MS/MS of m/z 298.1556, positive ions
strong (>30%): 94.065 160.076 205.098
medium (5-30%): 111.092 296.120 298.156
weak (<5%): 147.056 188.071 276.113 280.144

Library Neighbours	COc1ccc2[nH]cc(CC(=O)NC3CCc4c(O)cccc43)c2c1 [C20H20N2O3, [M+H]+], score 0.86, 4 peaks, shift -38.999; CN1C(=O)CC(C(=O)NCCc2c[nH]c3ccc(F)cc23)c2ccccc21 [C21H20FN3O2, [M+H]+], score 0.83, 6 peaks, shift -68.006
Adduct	[M+H]+
Candidate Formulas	C17H19N3O2 (+2.0 ppm), C16H24ClNO2 (-4.1 ppm), C12H25FNO4P (-7.4 ppm), C14H23N3O2S (-9.3 ppm); 22 CHNOPSFCl formulas within 10 ppm
Formula	C17H19N3O2
Precursor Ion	C17H20N3O2+
Smiles	COc1cccc2[nH]cc(CC(=O)NCCc3ccc[nH]3)c12
Instrument	Bruker timsTOF Pro 2
Collision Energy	20 eV
Ccs	167.3
